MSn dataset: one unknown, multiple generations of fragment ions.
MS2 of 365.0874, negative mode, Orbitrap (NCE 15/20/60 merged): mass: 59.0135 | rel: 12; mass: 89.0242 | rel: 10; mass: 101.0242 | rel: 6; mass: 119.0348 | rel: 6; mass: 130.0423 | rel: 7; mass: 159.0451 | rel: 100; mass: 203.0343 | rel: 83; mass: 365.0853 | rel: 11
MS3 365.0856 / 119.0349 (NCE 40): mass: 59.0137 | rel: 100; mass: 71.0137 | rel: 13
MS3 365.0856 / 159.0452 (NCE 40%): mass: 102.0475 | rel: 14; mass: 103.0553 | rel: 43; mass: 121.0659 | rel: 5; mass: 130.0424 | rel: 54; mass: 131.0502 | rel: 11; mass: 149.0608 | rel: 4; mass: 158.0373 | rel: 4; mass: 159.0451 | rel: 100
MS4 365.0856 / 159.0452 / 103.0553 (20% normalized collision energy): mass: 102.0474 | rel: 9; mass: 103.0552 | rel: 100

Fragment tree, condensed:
C17H17O9-, minus C13H10O5 gives C4H7O4-
C17H17O9-, minus C7H10O7 gives C10H7O2-, minus C2O2 gives C8H7-
ADDUCT: [M-H]-
FORMULA: C17H18O9
SMILES: O=C(O)C=Cc1ccc2occc2c1OC1OC(CO)C(O)C(O)C1O
